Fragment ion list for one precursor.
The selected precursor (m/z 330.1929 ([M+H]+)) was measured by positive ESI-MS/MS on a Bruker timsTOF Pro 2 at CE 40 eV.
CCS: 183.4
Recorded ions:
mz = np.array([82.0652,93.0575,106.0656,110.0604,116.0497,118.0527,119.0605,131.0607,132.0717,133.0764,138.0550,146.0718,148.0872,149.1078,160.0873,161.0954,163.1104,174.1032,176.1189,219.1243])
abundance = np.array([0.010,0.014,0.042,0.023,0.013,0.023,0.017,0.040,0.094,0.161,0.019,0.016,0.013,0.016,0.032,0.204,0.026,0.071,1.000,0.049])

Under [M+H]+, neutral M equals 330.1929 - 1.0073 = 329.1856 Da.
Taking C17H23N5O2 from the 26 candidates at 10 ppm (+1.4 ppm error, RDBE 9).
Key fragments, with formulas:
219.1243 C11H15N4O+, loss of C6H9NO
176.1189 C10H14N3+, loss of C7H10N2O2
174.1032 C10H12N3+, loss of C7H12N2O2
160.0873 C9H10N3+, loss of C8H14N2O2
133.0764 C8H9N2+, loss of C9H15N3O2
131.0607 C8H7N2+, loss of C9H17N3O2
Annotation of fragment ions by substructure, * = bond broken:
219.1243 *C(=O)N1CCCC1c1ccc(N(C)C)nn1
176.1189 *CCCC(*)c1ccc(N(C)C)nn1
174.1032 *CCCC(*)c1ccc(N(C)C)nn1
160.0873 *CCC(*)c1ccc(N(C)C)nn1
The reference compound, CCc1nc(C)c(C(=O)N2CCCC2c2ccc(N(C)C)nn2)o1, has the formula C17H23N5O2.
